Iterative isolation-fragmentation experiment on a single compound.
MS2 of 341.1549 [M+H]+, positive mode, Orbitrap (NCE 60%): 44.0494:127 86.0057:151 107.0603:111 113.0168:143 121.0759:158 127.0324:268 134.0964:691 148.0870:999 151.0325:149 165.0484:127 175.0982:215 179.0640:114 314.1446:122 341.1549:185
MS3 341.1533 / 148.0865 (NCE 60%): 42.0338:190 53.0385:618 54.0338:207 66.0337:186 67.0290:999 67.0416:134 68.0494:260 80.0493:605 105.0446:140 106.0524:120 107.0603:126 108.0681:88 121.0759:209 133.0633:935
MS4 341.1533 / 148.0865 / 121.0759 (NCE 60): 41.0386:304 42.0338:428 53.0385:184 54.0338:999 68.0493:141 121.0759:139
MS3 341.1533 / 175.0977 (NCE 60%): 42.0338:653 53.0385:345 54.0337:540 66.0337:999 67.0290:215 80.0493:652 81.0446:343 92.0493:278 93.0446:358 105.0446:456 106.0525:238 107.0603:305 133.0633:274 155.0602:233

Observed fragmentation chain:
C17H21N6S+, minus C9H11N3S gives C8H10N3+, minus CHN gives C7H9N2+
C17H21N6S+, minus C8H10N2S gives C9H11N4+
Formula	C17H20N6S
Smiles	Cc1cc(N2CC3CN(c4nccs4)CC3C2)n2nc(C)cc2n1
